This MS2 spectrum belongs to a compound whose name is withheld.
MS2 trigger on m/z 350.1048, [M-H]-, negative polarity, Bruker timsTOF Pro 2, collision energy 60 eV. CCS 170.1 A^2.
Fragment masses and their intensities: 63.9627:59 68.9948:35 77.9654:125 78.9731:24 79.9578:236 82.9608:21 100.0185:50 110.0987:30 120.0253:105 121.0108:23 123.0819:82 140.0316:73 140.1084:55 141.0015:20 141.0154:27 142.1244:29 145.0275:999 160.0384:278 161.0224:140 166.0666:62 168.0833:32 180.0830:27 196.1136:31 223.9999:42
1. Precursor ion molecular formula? C15H19F3NO3S-
2. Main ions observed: 223.9999 C7H5F3NO2S-, 145.0275 C7H4F3-, 140.1084 C8H14NO-, 123.0819 C8H11O-, 79.9578 O3S-, 77.9654 NO2S-, 68.9948 CF3-, 63.9627 O2S-
3. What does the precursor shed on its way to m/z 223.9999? C8H14O
4. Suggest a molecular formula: C15H20F3NO3S
5. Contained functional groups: alcohol; sulfonamide; benzene ring; trifluoromethyl
6. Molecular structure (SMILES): O=S(=O)(NC1CCCCCC1CO)c1ccccc1C(F)(F)F
